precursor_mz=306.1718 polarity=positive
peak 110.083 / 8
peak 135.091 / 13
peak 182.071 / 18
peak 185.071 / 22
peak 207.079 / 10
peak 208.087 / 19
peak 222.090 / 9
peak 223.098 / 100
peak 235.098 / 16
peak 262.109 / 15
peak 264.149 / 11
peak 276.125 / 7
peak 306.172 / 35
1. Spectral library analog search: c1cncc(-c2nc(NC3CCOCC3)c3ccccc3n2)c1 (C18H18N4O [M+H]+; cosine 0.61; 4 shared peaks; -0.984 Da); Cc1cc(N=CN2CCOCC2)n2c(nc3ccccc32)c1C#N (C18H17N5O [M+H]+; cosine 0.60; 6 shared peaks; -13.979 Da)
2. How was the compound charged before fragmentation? [M+H]+
3. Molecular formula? C18H19N5
4. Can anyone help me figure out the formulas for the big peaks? 276.125 C16H14N5+, 264.149 C17H18N3+, 262.109 C15H12N5+, 235.098 C14H11N4+, 208.087 C13H10N3+, 207.079 C13H9N3+
5. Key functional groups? nitrile; benzene ring; pyridine; imidazole
6. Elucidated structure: Cc1cc(N=CN(CC)CC)n2c(nc3ccccc32)c1C#N
7. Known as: N'-(4-cyano-3-methylpyrido[1,2-a]benzimidazol-1-yl)-N,N-diethylimidoformamide
8. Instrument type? Orbitrap ID-X
9. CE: 60% (normalized)
